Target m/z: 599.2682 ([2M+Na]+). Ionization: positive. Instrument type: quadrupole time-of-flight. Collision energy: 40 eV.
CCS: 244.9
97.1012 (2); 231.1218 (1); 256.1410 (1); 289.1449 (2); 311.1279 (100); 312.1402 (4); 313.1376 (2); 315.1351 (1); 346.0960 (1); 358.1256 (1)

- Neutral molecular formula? C15H17FN4O
- Deduce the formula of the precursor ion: C30H34F2N8NaO2+
- What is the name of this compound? N-[(4,5-dimethyl-4H-1,2,4-triazol-3-yl)methyl]-1-(2-fluorophenyl)cyclopropane-1-carboxamide
- What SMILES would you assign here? c1ccc(F)c(C2(C(=O)NCc3nnc(C)n3C)CC2)c1
